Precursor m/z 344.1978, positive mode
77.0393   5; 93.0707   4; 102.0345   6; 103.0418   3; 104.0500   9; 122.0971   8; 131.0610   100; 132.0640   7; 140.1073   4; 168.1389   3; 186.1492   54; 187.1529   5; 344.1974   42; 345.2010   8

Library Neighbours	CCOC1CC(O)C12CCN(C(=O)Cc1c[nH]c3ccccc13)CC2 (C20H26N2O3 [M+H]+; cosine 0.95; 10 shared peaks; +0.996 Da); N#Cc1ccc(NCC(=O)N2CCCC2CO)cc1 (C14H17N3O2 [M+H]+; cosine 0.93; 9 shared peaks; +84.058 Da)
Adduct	[M+H]+
Neutral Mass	343.1896
Candidate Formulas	C12H31ClN5O2P (+0.4 ppm), C19H25N3O3 (+2.7 ppm), C10H30N7O2PS (-4.1 ppm); 40 CHNOPSFCl formulas within 10 ppm
Formula	C19H25N3O3
Fragments	186.1492 C10H20NO2+; 131.0610 C8H7N2+; 104.0500 C7H6N+
Smiles	CCOC1CC(O)C12CCN(C(=O)CNc1ccc(C#N)cc1)CC2
Instrument	Bruker timsTOF Pro 2
Collision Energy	stepped 20/40/60 eV
Ccs	193.0
